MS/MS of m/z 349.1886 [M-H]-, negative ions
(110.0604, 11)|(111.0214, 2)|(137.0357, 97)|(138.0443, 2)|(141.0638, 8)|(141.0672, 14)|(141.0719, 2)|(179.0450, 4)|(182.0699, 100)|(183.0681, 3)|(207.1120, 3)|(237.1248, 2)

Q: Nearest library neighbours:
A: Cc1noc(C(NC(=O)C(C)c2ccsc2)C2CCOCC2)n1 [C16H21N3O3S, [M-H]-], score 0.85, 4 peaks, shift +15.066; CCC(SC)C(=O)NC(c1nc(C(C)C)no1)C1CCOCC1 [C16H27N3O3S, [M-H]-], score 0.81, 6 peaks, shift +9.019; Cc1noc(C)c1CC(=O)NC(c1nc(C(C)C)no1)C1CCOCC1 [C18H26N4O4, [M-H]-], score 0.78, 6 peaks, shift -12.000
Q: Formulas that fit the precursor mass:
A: C10H26N10O2S (-0.6 ppm), C17H26N4O4 (+1.3 ppm), C14H27FN4O5 (-1.9 ppm), C15H23FN8O (-5.7 ppm), C17H27ClN6 (-7.7 ppm); 33 CHNOPSFCl formulas within 10 ppm
Q: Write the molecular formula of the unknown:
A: C17H26N4O4
Q: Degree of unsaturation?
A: 7
Q: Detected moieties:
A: amide, lactam
Q: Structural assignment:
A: CC(C)c1noc(C(NC(=O)CN2CCCC2=O)C2CCOCC2)n1
Q: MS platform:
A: Bruker timsTOF Pro 2
Q: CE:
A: 40 eV
Q: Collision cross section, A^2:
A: 191.2
